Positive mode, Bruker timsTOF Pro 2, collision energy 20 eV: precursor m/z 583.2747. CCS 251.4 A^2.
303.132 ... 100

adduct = [2M+Na]+
formula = C14H20N2O4
